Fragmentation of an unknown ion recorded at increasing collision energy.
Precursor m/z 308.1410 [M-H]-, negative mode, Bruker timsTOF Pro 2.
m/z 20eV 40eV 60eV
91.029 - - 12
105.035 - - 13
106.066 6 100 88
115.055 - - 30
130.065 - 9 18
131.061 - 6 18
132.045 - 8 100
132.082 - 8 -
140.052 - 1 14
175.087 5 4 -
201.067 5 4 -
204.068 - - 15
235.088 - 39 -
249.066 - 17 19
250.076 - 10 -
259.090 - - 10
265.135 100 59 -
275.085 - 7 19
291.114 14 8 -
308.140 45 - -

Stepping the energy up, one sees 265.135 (C17H17N2O-) lose its lead to 132.045 (C8H6NO-).
{"formula": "C18H19N3O2", "smiles": "NC(=O)C1c2ccccc2CCN1C(=O)c1cc[nH]c1C1CC1"}
